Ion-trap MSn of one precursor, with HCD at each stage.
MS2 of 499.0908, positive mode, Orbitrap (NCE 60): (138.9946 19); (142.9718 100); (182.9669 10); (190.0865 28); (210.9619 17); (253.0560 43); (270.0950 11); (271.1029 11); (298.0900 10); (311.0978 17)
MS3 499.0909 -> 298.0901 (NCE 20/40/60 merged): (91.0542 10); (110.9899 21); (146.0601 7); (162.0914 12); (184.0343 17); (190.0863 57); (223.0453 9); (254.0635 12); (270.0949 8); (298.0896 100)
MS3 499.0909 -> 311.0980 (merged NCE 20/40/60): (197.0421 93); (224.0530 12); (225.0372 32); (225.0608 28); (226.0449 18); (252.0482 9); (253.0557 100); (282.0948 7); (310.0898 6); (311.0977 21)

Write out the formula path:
C25H24ClN2O3S2+ -(C8H8ClNOS)-> C17H16NO2S+
{"adduct": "[M+H]+", "formula": "C25H23ClN2O3S2", "smiles": "s1ccc(C2(c3ccc(N4CCOCC4)cc3)CC(=O)C(Sc3ccccc3Cl)C(=O)N2)c1"}
